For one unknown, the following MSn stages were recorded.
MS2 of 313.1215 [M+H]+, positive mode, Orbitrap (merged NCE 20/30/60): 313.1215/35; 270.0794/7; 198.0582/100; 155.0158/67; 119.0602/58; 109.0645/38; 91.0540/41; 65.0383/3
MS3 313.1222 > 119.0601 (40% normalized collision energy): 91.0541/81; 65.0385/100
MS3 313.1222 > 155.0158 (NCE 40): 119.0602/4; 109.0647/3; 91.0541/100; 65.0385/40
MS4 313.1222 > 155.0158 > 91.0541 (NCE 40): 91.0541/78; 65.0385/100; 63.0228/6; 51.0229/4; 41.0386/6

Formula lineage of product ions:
C14H21N2O4S+ -(C7H14O4S)-> C7H7N2+
C14H21N2O4S+ -(C7H14N2O2)-> C7H7O2S+ -(O2S)-> C7H7+
{"formula": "C14H20N2O4S", "smiles": "C1COCCN1C(=O)CN(C)S(=O)(=O)c1ccc(C)cc1"}
